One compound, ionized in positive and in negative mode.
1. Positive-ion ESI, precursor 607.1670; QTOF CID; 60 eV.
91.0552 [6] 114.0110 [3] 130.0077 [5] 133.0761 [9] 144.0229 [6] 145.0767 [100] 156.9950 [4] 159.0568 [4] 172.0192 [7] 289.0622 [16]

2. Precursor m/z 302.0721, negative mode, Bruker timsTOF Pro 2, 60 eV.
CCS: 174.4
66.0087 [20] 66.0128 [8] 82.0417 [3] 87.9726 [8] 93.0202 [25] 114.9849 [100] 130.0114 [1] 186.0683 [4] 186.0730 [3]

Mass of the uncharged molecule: 303.0799 from 607.1670 as [2M+H]+; 303.0794 from 302.0721 as [M-H]-.
formula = C13H13N5O2S
fragments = from the [M-H]- precursor, 66.0087 C2N3-
smiles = Cc1cccc(-c2noc(Cn3cnnc3S(C)=O)n2)c1
